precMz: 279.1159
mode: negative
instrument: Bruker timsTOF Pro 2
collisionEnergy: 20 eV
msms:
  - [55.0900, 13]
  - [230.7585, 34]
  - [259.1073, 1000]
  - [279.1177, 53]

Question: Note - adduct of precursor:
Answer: [M-H]-
Question: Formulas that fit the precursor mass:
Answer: C14H17FN2O3 (+3.1 ppm), C9H17F5N2O2 (+7.7 ppm), C9H15F3N6O (-9.9 ppm); 25 CHNOPSFCl formulas within 10 ppm
Question: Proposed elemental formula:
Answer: C14H17FN2O3
Question: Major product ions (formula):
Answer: 259.1073 C14H15N2O3-
Question: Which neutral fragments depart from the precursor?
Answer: FH (hydrogen fluoride) to 259.1073
Question: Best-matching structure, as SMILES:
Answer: CC(=O)Nc1ccc(C(=O)N2CCCC2CO)cc1F
Question: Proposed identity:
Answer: N-{2-fluoro-4-[2-(hydroxymethyl)pyrrolidine-1-carbonyl]phenyl}acetamide
